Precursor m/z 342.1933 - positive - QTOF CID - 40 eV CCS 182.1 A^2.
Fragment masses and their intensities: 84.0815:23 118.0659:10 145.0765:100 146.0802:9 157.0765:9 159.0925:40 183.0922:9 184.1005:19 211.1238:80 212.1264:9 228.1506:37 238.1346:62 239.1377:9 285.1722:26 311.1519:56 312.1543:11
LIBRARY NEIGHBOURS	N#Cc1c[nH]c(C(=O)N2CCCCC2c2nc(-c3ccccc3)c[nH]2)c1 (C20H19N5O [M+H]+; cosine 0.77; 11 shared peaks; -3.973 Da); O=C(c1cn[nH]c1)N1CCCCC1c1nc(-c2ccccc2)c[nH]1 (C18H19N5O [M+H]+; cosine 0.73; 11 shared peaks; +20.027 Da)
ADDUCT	[M+H]+
NEUTRAL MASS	341.1852
FORMULA	C18H23N5O2
FRAGMENTS	311.1519 C17H19N4O2+; 238.1346 C15H16N3+; 211.1238 C14H15N2+; 159.0925 C10H11N2+; 145.0765 C9H9N2+
SMILES	CNC(=O)NCC(=O)N1CCCCC1c1nc(-c2ccccc2)c[nH]1
